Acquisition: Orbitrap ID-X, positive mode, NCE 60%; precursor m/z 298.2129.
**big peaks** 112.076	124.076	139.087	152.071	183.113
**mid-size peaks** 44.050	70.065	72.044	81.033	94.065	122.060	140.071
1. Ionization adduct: [M+H]+
2. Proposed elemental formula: C15H27N3O3
3. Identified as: N-[2-(3,3-dimethylmorpholin-4-yl)ethyl]-1-methyl-2-oxopiperidine-4-carboxamide
4. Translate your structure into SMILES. CN1CCC(C(=O)NCCN2CCOCC2(C)C)CC1=O
